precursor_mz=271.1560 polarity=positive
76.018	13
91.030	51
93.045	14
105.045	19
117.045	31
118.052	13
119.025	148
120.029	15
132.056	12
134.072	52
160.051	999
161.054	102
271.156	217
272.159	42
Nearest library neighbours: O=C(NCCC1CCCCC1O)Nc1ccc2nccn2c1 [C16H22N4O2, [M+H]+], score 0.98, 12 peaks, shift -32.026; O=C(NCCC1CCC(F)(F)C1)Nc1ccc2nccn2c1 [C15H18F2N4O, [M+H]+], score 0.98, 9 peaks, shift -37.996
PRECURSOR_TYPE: [M+H]+
Q: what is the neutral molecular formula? C15H18N4O
Structural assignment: CC1CC1C1CC1NC(=O)Nc1ccc2nccn2c1
Instrument: Bruker timsTOF Pro 2
Collision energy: stepped 20/40/60 eV
Collision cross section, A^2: 169.6
